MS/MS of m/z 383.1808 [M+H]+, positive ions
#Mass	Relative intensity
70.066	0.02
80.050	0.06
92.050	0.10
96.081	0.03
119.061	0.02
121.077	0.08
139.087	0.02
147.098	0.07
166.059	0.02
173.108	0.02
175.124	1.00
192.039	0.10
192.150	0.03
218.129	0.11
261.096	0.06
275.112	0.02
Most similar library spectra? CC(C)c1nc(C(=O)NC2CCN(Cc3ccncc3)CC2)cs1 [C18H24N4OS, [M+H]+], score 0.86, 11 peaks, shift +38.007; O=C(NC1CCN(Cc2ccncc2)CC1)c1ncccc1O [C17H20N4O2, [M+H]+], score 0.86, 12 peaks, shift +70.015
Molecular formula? C17H21F3N6O
functional_groups: tertiary amine; urea; pyridine; piperidine; pyrazole; trifluoromethyl
Write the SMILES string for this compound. O=C(Nc1cnn(CC(F)(F)F)c1)NC1CCN(Cc2ccncc2)CC1
Q: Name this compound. 1-{1-[(pyridin-4-yl)methyl]piperidin-4-yl}-3-[1-(2,2,2-trifluoroethyl)-1H-pyrazol-4-yl]urea
Instrument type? Bruker timsTOF Pro 2
Which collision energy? 40 eV
Collision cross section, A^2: 190.7
